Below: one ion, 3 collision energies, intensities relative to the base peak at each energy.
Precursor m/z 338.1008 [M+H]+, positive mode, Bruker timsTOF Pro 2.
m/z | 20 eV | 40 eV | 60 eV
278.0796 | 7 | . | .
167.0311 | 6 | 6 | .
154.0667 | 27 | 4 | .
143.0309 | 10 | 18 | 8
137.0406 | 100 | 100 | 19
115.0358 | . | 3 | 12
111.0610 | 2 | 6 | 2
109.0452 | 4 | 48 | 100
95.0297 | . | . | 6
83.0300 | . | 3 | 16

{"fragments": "154.0667 C8H9FNO+, 115.0358 C6H5F2+, 109.0452 C7H6F+", "formula": "C17H14F3NO3", "smiles": "Cc1c(F)cccc1C(=O)NC(CC(=O)O)c1ccc(F)cc1F"}
